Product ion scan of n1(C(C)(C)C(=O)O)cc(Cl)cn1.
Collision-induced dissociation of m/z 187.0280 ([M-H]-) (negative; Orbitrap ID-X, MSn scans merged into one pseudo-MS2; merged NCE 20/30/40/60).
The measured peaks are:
mz:100.991 | y:100 | label:C3H2ClN2-; mz:93.034 | y:45; mz:187.027 | y:42 | label:C7H8ClN2O2-; mz:143.038 | y:22 | label:C6H8ClN2-; mz:127.007 | y:11 | label:C5H4ClN2-; mz:73.980 | y:10; mz:65.014 | y:7 | label:C3HN2-; mz:72.972 | y:5; mz:65.039 | y:3; mz:102.011 | y:2;
mz:85.029 | y:2 | label:C4H5O2-
